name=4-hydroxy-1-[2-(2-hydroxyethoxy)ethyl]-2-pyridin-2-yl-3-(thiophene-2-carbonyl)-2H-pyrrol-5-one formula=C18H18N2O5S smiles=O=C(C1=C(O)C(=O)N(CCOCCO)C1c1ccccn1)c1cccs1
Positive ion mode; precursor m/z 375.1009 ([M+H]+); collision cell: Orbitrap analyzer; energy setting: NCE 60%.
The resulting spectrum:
mz,intensity,formula
104.049,59,C7H6N+
110.060,107,C6H8NO+
110.990,999,C5H3OS+
132.044,178,C8H6NO+
133.076,149,C8H9N2+
160.039,301,C9H6NO2+
171.056,85,C10H7N2O+
173.071,204,C10H9N2O+
174.037,52,
198.037,29,C12H8NS+
201.030,30,C10H5N2O3+
201.066,213,C11H9N2O2+
202.074,53,
229.061,36,C12H9N2O3+
242.027,118,C13H8NO2S+
247.072,35,C12H11N2O4+
